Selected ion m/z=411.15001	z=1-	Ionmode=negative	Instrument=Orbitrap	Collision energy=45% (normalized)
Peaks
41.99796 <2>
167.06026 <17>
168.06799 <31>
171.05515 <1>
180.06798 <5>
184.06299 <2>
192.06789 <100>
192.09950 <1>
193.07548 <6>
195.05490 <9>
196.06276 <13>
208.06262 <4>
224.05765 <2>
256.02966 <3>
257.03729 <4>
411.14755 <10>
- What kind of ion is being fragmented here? [M-H]-
- Exact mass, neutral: 412.1569
- Formula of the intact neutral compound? C21H24N4O3S
- Structural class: Benzimidazoles / Phenylbenzimidazoles
- Candidate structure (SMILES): CN(CC(=O)NC1CCCC1)S(=O)(=O)c1ccc2nc(-c3ccccc3)[nH]c2c1
- What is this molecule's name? N-CYCLOPENTYL-2-(N-METHYL2-PHENYL-1H-1,3-BENZODIAZOLE-5-SULFONAMIDO)ACETAMIDE
